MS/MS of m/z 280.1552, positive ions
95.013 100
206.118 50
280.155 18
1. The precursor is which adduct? [M+H]+
2. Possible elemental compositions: C15H21NO4 (+3.1 ppm), C9H22N5O3P (+6.8 ppm), C8H18FN7O3 (+8.6 ppm), C10H19F2N5O2 (-9.9 ppm); 15 CHNOPSFCl formulas within 10 ppm
3. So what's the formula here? C15H21NO4
4. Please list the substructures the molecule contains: ester; amide; pyrrolidine; furan
5. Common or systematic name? ethyl 1-(furan-3-carbonyl)-3-(propan-2-yl)pyrrolidine-3-carboxylate
6. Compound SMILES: CCOC(=O)C1(C(C)C)CCN(C(=O)c2ccoc2)C1
7. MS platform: Bruker timsTOF Pro 2
8. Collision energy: stepped 20/40/60 eV
